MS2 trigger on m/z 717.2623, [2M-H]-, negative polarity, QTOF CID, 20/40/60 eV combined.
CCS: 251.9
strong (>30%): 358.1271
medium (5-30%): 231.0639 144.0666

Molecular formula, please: C17H20F3NO4. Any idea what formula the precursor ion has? C34H39F6N2O8-. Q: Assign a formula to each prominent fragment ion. 358.1271 C17H19F3NO4-, 144.0666 C6H10NO3-. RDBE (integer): 7. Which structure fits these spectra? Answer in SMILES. CC(CC(=O)N1CCOC(CC(=O)O)C1)c1ccccc1C(F)(F)F. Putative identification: 2-(4-{3-[2-(trifluoromethyl)phenyl]butanoyl}morpholin-2-yl)acetic acid.
